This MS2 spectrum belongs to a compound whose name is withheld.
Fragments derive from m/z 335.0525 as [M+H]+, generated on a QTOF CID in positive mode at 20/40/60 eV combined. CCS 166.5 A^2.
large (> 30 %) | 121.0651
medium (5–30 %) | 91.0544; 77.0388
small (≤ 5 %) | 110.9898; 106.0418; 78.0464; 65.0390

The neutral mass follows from [M+H]+ as 335.0525 - 1.0073 = 334.0452 Da.
Accurate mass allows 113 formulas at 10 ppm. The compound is C15H14N2O3S2 (+1.9 ppm, 10 rings plus double bonds).
Observed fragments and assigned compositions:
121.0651 C8H9O+, loss of C7H6N2O2S2
106.0418 C7H6O+, loss of C8H9N2O2S2
91.0544 C7H7+, loss of C8H8N2O3S2; benzyl/tropylium
78.0464 C6H6+, loss of C9H9N2O3S2
77.0388 C6H5+, loss of C9H10N2O3S2; phenyl
Pretty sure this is COc1cccc(CS(=O)Cc2noc(-c3ccsc3)n2)c1 - formula checks out as C15H14N2O3S2.
